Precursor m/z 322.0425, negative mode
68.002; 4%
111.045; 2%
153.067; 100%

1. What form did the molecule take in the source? [M-H]-
2. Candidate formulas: C14H14ClN3O2S (+0.8 ppm), C20H6FN3O (+0.9 ppm), C8H19Cl2N3O4S (+7.6 ppm); 85 CHNOPSFCl formulas within 10 ppm
3. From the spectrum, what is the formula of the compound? C14H14ClN3O2S
4. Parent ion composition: C14H13ClN3O2S-
5. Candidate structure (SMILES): O=C(Nc1nnc(-c2cccc(Cl)c2)s1)C1CCOCC1
6. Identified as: N-[5-(3-chlorophenyl)-1,3,4-thiadiazol-2-yl]oxane-4-carboxamide
7. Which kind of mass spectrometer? Bruker timsTOF Pro 2
8. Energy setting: 60 eV
9. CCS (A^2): 177.8
